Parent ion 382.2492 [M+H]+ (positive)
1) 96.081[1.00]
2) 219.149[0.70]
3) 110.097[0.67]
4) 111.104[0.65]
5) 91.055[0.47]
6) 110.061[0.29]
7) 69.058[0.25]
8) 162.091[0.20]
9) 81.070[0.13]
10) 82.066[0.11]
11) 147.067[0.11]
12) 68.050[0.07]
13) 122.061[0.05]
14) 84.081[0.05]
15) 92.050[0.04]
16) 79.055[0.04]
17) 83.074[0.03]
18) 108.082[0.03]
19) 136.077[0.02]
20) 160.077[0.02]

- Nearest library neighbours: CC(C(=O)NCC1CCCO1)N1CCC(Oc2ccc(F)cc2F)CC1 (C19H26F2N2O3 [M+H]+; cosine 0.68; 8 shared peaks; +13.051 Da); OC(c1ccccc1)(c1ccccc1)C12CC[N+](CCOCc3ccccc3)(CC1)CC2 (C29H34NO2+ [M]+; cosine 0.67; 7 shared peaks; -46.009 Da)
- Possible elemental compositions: C23H31N3O2 (+0.8 ppm), C13H32FN9OS (-4.0 ppm), C15H36ClN7S (-5.8 ppm), C17H36ClN3O4 (+6.5 ppm), C11H28F5N9 (+8.2 ppm); 33 CHNOPSFCl formulas within 10 ppm
- Give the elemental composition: C23H31N3O2
- Determine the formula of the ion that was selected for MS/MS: C23H32N3O2+
- Tentative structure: CCN(Cc1ccccc1)C(=O)C(C)N1CCC(Oc2ccncc2C)CC1
- Which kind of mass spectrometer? Bruker timsTOF Pro 2
- CE: 60 eV
- CCS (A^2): 194.8
